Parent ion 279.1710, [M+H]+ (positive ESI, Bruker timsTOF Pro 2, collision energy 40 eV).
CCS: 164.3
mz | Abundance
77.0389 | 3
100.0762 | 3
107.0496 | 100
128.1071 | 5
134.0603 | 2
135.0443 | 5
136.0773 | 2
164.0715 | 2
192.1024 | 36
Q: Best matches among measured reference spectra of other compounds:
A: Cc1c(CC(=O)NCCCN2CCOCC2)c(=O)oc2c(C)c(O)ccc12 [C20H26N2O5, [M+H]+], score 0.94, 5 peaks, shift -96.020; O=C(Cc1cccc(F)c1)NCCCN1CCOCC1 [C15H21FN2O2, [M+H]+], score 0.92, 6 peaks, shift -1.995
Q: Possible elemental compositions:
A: C8H22N8OS (0.0 ppm), C15H22N2O3 (+2.4 ppm), C13H27O4P (-3.5 ppm); 13 CHNOPSFCl formulas within 10 ppm
Q: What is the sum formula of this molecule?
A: C15H22N2O3
Q: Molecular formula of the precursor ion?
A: C15H23N2O3+
Q: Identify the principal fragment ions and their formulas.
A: 192.1024 C11H14NO2+; 135.0443 C8H7O2+; 128.1071 C7H14NO+; 107.0496 C7H7O+; 100.0762 C5H10NO+
Q: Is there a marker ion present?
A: 100.0762 = methylene-morpholinium; 77.0389 = phenyl
Q: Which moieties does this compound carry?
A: amide; phenol; tertiary amine; benzene ring; morpholine
Q: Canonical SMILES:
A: O=C(Cc1cccc(O)c1)NCCCN1CCOCC1
